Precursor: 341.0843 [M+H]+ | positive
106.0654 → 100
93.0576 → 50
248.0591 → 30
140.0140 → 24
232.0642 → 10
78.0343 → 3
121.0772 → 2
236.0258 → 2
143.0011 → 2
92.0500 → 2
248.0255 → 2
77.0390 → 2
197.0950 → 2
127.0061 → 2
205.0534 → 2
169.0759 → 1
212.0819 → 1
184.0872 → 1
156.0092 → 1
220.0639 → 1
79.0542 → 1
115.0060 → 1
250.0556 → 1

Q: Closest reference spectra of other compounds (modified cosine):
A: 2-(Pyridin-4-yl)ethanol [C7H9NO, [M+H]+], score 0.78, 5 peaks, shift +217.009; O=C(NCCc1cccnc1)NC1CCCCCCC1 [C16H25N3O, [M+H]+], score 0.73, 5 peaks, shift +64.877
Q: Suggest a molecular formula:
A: C14H17ClN4O2S
Q: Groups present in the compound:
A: sulfonamide; pyridine; aryl chloride
Q: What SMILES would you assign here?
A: CCNc1ncc(S(=O)(=O)NCCc2cccnc2)cc1Cl
Q: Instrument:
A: Bruker timsTOF Pro 2
Q: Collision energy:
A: 40 eV
Q: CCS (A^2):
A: 169.1
